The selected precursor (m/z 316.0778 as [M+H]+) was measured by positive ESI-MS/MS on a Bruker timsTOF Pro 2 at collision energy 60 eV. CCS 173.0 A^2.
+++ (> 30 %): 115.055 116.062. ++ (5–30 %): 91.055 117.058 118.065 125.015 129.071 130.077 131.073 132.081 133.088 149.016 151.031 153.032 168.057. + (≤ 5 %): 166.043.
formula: C14H18ClNO3S
groups: amide; benzene ring; aryl chloride
smiles: c1cc(Cl)cc(C2CC2NC(=O)CS(=O)(=O)CCC)c1
